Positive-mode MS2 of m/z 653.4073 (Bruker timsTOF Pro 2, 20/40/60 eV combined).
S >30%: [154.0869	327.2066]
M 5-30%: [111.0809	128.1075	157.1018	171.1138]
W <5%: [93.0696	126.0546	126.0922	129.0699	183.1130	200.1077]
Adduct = [2M+H]+
Formula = C20H26N2O2
Fragments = 327.2066 C20H27N2O2+, 171.1138 C8H15N2O2+, 157.1018 C12H13+, 154.0869 C8H12NO2+, 128.1075 C7H14NO+
Groups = urea, benzene ring, pyrrolidine
Smiles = O=C(NCC1CC12CCc1ccccc12)N1CCC2(CCOC2)C1
Name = N-({2',3'-dihydrospiro[cyclopropane-1,1'-inden]-3-yl}methyl)-2-oxa-7-azaspiro[4.4]nonane-7-carboxamide
